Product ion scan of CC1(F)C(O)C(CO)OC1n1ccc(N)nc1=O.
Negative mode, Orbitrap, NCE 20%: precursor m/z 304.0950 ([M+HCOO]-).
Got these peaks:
41.9981;4 [CNO-] 44.9978;7 195.0768;8 [C9H11N2O3-] 238.0825;100 [C10H12N3O4-] 258.0885;4 [C10H13FN3O4-]
